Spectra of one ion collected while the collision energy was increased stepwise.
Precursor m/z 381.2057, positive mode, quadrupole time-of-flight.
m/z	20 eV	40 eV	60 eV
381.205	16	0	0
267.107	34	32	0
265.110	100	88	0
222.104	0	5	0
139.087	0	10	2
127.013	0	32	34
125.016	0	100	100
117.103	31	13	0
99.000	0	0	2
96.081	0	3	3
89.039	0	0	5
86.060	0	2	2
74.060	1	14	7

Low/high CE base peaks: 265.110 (C14H18ClN2O+) / 125.016 (C7H6Cl+).
Adduct	[M+H]+
Fragments	265.110 C14H18ClN2O+, 139.087 C7H11N2O+, 125.016 C7H6Cl+, 117.103 C5H13N2O+, 74.060 C3H8NO+
Formula	C19H29ClN4O2
Smiles	CNC(=O)CCN(C)C(=O)NCC1CCN(Cc2ccccc2Cl)CC1
